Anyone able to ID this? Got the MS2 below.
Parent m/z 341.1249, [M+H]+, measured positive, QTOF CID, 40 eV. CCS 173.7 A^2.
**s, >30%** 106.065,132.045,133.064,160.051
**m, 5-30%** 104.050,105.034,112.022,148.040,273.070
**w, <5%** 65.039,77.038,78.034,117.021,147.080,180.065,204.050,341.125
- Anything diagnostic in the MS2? 105.034 = benzoyl, 77.038 = phenyl
- Empirical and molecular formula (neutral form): C17H16N4O4
- Which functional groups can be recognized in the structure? ester; amide; methoxy; benzene ring
- Please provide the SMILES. COC(=O)COc1ccc(NC(=O)c2ccc3c(c2)nnn3C)cc1
